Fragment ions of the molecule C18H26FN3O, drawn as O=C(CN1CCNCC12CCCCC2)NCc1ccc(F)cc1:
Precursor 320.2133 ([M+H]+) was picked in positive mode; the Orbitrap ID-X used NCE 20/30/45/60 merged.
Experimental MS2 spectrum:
strong (>30%): 109.044 [C7H6F+] 320.213 [C18H27FN3O+]
medium (5-30%): 44.049 [C2H6N+] 67.054 [C5H7+] 72.044 [C3H6NO+] 95.085 [C7H11+] 110.096 [C7H12N+] 138.127 [C9H16N+] 167.154 [C10H19N2+] 209.108 [C11H14FN2O+] 226.135 [C11H17FN3O+]
weak (<5%): 58.065 [C3H8N+] 73.076 [C3H9N2+] 93.069 [C7H9+] 138.071 [C8H9FN+] 195.149 [C11H19N2O+]
